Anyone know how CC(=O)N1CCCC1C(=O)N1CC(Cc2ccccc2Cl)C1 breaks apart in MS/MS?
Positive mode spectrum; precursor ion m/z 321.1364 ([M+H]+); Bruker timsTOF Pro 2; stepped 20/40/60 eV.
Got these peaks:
(70.0652,100) "C4H8N+"
(112.0761,100) "C6H10NO+"
(140.0712,58) "C7H10NO2+"
(182.0735,8) "C10H13ClN+"
(279.1267,3) "C15H20ClN2O+"
(321.1362,5) "C17H22ClN2O2+"
